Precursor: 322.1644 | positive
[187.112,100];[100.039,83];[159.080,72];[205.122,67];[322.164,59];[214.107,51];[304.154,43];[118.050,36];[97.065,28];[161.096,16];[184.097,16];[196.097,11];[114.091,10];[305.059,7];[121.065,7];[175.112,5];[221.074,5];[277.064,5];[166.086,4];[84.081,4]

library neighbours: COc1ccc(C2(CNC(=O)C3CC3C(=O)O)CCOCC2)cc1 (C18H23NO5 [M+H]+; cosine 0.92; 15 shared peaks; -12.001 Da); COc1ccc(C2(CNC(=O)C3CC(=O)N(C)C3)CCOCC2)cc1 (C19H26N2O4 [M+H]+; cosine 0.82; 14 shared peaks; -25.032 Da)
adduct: [M+H]+
candidate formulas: C12H24ClN5O3 (+1.1 ppm), C17H23NO5 (-1.6 ppm), C11H24N5O4P (+1.7 ppm), C12H23F4NO4 (+2.5 ppm), C18H24FNOS (+2.7 ppm); 11 CHNOPSFCl formulas within 5 ppm
formula: C17H23NO5
precursor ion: C17H24NO5+
smiles: COc1ccc(C2(CNC(=O)CCC(=O)O)CCOCC2)cc1
instrument: Orbitrap ID-X
collision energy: NCE 20
